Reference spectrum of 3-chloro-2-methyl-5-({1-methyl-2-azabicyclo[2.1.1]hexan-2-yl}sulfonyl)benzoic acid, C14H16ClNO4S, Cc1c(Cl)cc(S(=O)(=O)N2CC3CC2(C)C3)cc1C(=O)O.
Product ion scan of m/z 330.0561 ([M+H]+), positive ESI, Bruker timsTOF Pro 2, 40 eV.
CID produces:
169.006 , 100;
113.016 , 22;
77.040 , 12;
197.012 , 10;
81.071 , 9;
141.011 , 7;
232.968 , 6;
79.055 , 3;
82.066 , 3
Ion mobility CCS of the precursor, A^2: 171.8
